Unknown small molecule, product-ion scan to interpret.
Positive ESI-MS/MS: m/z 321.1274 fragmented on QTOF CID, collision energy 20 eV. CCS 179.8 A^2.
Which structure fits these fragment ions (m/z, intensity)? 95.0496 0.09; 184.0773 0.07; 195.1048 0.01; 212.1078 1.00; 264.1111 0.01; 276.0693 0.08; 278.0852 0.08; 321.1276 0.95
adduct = [M+H]+
neutral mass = 320.1195
neutral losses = C2H7N (dimethylamine or ethylamine) to 276.0693
formula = C16H20N2O3S
groups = amide; sulfonamide; benzene ring
smiles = CN(C)S(=O)(=O)c1ccc2c(c1)N(C(=O)C1=CCCC1)CC2
name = 1-(cyclopent-1-ene-1-carbonyl)-N,N-dimethyl-2,3-dihydro-1H-indole-6-sulfonamide
